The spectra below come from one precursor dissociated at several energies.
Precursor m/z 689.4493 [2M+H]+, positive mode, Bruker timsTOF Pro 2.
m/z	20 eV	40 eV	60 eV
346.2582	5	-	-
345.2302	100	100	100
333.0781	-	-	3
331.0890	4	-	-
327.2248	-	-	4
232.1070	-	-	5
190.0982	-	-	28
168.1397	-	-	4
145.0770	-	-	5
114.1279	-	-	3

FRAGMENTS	345.2302 C19H29N4O2+; 190.0982 C10H12N3O+
FORMULA	C19H28N4O2
SMILES	C(CC(=O)N1CCCCC(C)C1)c1c(C)nc2c(c1C)c(=O)[nH]n2C
